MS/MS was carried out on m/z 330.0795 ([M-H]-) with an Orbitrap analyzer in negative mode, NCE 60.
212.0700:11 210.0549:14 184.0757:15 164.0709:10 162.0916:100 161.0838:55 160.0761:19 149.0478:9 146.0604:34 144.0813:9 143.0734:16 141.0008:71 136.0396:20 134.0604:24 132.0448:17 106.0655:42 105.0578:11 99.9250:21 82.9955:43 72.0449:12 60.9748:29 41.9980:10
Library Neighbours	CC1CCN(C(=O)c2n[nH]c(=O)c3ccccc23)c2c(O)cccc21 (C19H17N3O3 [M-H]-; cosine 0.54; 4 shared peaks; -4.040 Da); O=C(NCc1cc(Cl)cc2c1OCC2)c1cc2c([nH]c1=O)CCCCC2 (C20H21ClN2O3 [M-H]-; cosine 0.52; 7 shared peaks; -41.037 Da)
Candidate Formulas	C12H18ClN5O2S (-0.6 ppm), C12H24Cl2NO3P (-0.9 ppm), C17H17NO4S (-3.2 ppm); 36 CHNOPSFCl formulas within 5 ppm
Formula	C17H17NO4S
Fragments	162.0916 C10H12NO-; 161.0838 C10H11NO-; 141.0008 C6H5O2S-; 106.0655 C7H8N-; 82.9955 C4H3S-
Smiles	CCC(=O)Nc1cc(C(=O)OCC(=O)c2cccs2)ccc1C
